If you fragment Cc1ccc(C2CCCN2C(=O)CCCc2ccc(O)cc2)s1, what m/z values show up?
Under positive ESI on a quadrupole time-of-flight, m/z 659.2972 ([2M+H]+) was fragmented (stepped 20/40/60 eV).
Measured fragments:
70.066:29[C4H8N+] 151.058:33[C9H11S+] 163.076:24[C10H11O2+] 168.085:17[C9H14NS+] 232.134:21[C14H18NO2+] 330.153:100[C19H24NO2S+]
